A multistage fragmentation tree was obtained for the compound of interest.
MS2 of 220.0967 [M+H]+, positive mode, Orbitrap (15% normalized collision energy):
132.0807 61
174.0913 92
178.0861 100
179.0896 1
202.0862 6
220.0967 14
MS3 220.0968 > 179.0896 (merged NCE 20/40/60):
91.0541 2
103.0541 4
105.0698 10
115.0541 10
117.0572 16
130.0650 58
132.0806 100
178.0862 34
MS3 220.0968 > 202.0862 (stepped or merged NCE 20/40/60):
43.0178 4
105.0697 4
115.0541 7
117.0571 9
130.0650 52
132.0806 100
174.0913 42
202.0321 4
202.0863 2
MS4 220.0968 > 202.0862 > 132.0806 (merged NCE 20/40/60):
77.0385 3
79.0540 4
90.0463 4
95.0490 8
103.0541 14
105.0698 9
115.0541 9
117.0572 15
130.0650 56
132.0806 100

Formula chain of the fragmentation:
C12H14NO3+ -(H2O)-> C12H12NO2+ -(C3H2O2)-> C9H10N+
1. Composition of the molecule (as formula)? C12H13NO3
2. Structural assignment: CC(=O)N1Cc2ccccc2CC1C(=O)O
